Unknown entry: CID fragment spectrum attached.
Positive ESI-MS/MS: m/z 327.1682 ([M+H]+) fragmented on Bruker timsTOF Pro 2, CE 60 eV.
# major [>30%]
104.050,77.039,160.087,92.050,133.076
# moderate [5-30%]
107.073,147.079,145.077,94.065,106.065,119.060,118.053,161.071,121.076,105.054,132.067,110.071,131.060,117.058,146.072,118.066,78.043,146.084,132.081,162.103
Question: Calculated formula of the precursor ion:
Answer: C15H19N8O+
Question: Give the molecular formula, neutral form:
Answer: C15H18N8O
Question: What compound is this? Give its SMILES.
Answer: n1nnn(-c2cc(NC(=O)CCCn3cncn3)ccc2C)c1C
